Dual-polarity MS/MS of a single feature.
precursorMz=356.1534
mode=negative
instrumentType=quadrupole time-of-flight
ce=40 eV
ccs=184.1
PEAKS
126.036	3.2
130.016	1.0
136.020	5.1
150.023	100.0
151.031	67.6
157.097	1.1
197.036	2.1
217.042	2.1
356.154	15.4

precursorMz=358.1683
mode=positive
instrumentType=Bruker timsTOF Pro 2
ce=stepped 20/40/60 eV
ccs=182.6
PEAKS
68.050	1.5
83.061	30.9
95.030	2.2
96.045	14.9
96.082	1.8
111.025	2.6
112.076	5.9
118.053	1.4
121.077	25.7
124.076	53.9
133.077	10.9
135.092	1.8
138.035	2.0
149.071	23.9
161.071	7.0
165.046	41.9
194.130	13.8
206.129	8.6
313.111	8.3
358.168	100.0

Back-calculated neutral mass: 357.1607 from 356.1534 as [M-H]-; 357.1610 from 358.1683 as [M+H]+.
- Elemental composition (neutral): C18H20FN5O2
- Dominant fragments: from the [M-H]- precursor, 151.031 C7H4FN2O-
- Any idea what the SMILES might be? CCN1C(=O)CC(CNc2nc3cc(F)ccc3o2)C1c1nccn1C
